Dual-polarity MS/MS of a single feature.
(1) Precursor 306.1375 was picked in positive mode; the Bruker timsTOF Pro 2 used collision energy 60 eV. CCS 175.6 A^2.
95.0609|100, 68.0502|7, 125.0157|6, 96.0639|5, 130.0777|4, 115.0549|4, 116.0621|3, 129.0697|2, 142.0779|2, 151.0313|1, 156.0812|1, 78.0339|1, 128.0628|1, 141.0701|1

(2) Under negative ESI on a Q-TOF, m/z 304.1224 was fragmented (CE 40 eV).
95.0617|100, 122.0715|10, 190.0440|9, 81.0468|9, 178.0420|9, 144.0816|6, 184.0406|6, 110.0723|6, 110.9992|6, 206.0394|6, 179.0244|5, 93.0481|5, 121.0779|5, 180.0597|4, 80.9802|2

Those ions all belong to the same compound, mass 305.1302 from 306.1375 as [M+H]+; 305.1297 from 304.1224 as [M-H]-.
1. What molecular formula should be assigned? C16H20ClN3O
2. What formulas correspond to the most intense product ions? from the [M+H]+ precursor, 130.0777 C10H10+, 125.0157 C7H6Cl+, 115.0549 C9H7+, 95.0609 C5H7N2+, 68.0502 C4H6N+
3. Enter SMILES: C1C(c2ccc(Cl)cc2)C(CO)CN1Cc1n[nH]cc1C
